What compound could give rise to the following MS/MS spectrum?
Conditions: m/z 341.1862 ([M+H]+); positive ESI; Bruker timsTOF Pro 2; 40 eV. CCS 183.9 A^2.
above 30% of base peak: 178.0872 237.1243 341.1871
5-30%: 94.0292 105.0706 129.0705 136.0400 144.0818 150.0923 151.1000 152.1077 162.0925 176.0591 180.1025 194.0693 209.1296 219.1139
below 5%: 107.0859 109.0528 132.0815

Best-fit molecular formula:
C20H24N2O3
What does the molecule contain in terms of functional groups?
amide, phenol, alcohol, benzene ring, pyridine, pyrrolidine
Deduced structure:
CC(C)Cc1cc(C(=O)N2CC(O)CC2c2ccccc2)cc(O)n1
